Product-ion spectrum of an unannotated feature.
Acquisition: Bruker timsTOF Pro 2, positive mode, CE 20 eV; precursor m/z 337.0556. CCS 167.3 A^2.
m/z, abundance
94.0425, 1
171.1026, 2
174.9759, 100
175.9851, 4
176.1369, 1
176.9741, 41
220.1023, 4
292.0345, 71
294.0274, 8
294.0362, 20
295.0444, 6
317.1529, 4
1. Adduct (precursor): [M+H]+
2. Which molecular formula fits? C16H11ClF2N2O2
3. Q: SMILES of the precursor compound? NC(=O)C1Cc2ccccc2N1C(=O)c1ccc(F)c(Cl)c1F
4. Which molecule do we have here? (2S)-1-(3-chloro-2,4-difluorobenzoyl)-2,3-dihydro-1H-indole-2-carboxamide
